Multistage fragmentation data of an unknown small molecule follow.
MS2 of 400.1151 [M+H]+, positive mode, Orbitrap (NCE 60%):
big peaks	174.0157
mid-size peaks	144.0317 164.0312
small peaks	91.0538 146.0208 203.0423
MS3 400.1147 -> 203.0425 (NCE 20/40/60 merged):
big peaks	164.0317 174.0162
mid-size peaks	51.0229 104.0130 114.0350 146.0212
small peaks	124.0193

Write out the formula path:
C17H18ClF3N5O+ -(C9H12ClN3)-> C8H6F3N2O+
Formula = C17H17ClF3N5O
Smiles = CN(c1ncc(Cl)cn1)C1CCN(C(=O)c2ccc(C(F)(F)F)nc2)CC1
